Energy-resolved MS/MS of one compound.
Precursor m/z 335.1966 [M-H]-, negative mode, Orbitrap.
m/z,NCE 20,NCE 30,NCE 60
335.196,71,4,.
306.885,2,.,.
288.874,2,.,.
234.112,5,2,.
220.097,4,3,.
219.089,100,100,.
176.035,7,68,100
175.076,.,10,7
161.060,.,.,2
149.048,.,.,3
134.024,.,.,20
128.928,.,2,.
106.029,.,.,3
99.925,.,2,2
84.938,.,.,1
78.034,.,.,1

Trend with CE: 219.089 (C12H13NO3-) dominant early, 176.035 (C9H6NO3-) dominant late.
Q: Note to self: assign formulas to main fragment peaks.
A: 219.089 C12H13NO3-; 176.035 C9H6NO3-; 175.076 C11H11O2-
Q: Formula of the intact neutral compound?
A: C18H28N2O4
Q: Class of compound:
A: Organooxygen compounds / Carbonyl compounds
Q: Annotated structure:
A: CCCC(=O)Nc1ccc(OCC(O)CNC(C)C)c(C(C)=O)c1
Q: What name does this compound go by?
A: acebutolol
